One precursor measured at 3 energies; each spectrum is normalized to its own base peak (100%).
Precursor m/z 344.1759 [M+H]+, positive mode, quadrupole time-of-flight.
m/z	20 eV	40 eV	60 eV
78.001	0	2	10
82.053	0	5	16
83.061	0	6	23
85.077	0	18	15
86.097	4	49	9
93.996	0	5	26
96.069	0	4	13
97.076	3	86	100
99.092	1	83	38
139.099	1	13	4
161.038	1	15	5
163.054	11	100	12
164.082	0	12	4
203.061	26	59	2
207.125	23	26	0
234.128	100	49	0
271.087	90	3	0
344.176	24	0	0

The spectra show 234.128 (C9H20N3O2S+) as the strongest signal at low energy, with 97.076 (C5H9N2+) taking its place at high energy.
Key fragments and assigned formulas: 271.087 C10H15N4O3S+, 234.128 C9H20N3O2S+, 207.125 C10H15N4O+, 164.082 C8H10N3O+, 161.038 C5H9N2O2S+, 139.099 C6H11N4+, 99.092 C5H11N2+, 97.076 C5H9N2+
So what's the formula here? C14H25N5O3S
Best-matching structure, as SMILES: C(c1noc(C2CC2)n1)N1CCN(S(=O)(=O)N(C)C(C)C)CC1
